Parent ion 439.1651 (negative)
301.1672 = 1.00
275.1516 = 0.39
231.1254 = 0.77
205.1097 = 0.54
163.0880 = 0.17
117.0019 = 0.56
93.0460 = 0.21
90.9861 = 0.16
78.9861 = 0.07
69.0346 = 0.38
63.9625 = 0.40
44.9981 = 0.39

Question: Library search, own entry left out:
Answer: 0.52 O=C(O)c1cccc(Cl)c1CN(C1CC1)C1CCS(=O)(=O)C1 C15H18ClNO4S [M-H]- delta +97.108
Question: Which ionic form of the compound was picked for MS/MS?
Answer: [M+HCOO]-
Question: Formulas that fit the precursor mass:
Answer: C18H26N4O4S (-1.5 ppm), C22H18N8 (+3.7 ppm), C16H25F3N4O2S (+4.7 ppm); 57 CHNOPSFCl formulas within 5 ppm
Question: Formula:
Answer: C18H26N4O4S
Question: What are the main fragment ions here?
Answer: 301.1672 C16H21N4O2-; 275.1516 C14H19N4O2-; 231.1254 C12H15N4O-; 205.1097 C10H13N4O-; 117.0019 C4H5O2S-; 93.0460 C5H5N2-; 69.0346 C4H5O-; 63.9625 O2S-
Question: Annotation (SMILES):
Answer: CC(C)C(=O)Nc1cc(C(=O)N2CCN(C3CCS(=O)(=O)C3)CC2)ccn1
Question: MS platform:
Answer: Orbitrap ID-X
Question: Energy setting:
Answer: NCE 60
